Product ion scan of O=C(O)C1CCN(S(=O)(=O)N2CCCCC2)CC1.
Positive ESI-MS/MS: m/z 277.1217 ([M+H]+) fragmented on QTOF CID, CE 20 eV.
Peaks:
+++ (above 30% of base peak) | 231.117 259.112 277.122
++ (5-30%) | 84.082 112.076 148.044 164.038 177.070
+ (below 5%) | 86.097 128.071 192.033 213.160
